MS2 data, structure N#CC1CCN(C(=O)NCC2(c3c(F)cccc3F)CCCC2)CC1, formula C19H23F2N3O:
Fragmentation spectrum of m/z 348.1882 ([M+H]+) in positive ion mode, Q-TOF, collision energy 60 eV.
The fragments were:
# + (0-5%)
84.082 [C5H10N+],93.058 [C6H7N+],101.020,107.030,137.072 [C7H9N2O+]
# ++ (5-30%)
67.055 [C5H7+],77.039,94.066,111.092 [C6H11N2+],133.045,153.052 [C9H7F2+]
# +++ (30-100%)
127.036 [C7H5F2+]
